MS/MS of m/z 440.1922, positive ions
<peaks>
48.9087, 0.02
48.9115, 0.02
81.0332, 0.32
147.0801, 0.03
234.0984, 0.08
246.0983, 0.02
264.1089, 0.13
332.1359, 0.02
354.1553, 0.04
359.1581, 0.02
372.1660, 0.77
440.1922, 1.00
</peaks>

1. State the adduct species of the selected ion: [M+H]+
2. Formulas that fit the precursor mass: C12H31F2N7O4S2 (+0.5 ppm), C22H25N5O5 (-1.5 ppm), C17H34ClN5O2S2 (+1.5 ppm), C18H21F4N9 (-1.6 ppm), C17H33F4NO3S2 (+2.6 ppm); 74 CHNOPSFCl formulas within 5 ppm
3. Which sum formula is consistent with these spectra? C22H25N5O5
4. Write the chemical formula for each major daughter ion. 372.1660 C18H22N5O4+, 354.1553 C18H20N5O3+, 264.1089 C11H14N5O3+, 234.0984 C10H12N5O2+, 81.0332 C5H5O+
5. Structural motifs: alcohol; benzene ring; furan; imidazole; pyrimidine
6. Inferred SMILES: Cc1ccccc1OCC(O)Cn1c(NCc2ccco2)nc2c1c(=O)n(C)c(=O)n2C
7. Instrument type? Orbitrap ID-X
8. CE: NCE 20
